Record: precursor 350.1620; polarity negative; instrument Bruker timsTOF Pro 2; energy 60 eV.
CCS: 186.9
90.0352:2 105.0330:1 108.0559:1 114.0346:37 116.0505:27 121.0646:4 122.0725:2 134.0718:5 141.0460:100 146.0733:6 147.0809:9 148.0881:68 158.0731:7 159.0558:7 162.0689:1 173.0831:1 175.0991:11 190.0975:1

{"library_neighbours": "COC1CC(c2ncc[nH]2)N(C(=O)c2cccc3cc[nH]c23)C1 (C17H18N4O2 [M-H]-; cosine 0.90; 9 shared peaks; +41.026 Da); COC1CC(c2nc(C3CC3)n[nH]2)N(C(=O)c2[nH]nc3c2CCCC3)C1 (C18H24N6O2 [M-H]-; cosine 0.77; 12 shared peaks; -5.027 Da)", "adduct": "[M-H]-", "formula": "C19H21N5O2", "smiles": "[nH]1ccc2cccc(C(=O)N3CC(OC)CC3c3nc(C4CC4)n[nH]3)c12"}
